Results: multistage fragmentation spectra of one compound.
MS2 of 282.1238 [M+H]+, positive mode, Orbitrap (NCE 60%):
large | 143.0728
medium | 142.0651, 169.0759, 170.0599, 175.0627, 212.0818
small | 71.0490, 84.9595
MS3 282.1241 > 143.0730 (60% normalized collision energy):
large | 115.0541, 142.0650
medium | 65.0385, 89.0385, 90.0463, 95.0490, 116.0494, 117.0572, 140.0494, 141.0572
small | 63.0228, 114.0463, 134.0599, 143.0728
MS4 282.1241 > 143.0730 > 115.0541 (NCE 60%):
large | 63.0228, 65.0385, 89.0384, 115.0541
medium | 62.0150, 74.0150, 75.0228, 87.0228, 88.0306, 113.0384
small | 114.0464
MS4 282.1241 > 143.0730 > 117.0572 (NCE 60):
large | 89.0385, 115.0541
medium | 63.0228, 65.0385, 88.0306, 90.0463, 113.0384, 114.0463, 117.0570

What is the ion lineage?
C16H16N3O2+ -(C6H7N2O2)-> C10H9N+ -(CH2N)-> C9H7+
C16H16N3O2+ -(C6H7N2O2)-> C10H9N+ -(C2H2)-> C8H7N+
FORMULA: C16H15N3O2
SMILES: Cc1ccnc2ccc(-c3nc(C4CCCO4)no3)cc12
